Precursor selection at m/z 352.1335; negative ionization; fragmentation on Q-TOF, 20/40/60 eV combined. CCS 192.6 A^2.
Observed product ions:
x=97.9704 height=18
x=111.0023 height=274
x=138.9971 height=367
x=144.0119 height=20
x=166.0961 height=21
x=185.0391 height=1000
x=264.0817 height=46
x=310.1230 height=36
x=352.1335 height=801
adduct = [M-H]-
formula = C16H23N3O4S
name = ethyl 2-(2-cyclopentyl-2-acetamidoacetamido)-4-methyl-1,3-thiazole-5-carboxylate
smiles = CCOC(=O)c1sc(NC(=O)C(NC(C)=O)C2CCCC2)nc1C
